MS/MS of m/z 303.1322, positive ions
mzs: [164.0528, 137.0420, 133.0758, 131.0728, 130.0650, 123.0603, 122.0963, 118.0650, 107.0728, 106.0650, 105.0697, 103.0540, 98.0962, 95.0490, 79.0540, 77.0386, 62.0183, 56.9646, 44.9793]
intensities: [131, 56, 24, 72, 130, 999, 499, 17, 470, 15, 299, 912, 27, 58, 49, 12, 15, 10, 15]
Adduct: [M+H]+
Neutral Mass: 302.1253
Formula: C17H19FN2S
Smiles: Cc1ccc(C)c(NC(=S)NCCc2ccc(F)cc2)c1
Instrument: Orbitrap ID-X
Collision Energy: NCE 60%
